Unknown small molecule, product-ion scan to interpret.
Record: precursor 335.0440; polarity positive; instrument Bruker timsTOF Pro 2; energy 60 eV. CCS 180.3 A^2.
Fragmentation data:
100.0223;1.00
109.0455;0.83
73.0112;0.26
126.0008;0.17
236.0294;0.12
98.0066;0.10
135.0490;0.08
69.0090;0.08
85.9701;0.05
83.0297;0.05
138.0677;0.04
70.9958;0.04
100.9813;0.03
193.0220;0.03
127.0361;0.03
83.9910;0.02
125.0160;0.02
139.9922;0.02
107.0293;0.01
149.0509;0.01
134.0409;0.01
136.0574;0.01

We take [M+H]+, so the intact neutral weighs 335.0440 - 1.0073 = 334.0367 Da.
formula_candidates=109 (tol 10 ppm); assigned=C14H11FN4OS2; error=+2.7 ppm; rdbe=11
So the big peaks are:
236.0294 C10H7FN3OS+, loss of C4H5NS
126.0008 C5H4NOS+, loss of C9H8FN3S
109.0455 C7H6F+, loss of C7H6N4OS2; fluorobenzyl
Interpreted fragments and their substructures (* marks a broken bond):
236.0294 *C(=O)Nc1nnc(Cc2cccc(F)c2)s1
126.0008 *C(=O)c1scnc1C
109.0455 *Cc1cccc(F)c1
Identified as Cc1ncsc1C(=O)Nc1nnc(Cc2cccc(F)c2)s1 (molecular formula C14H11FN4OS2).
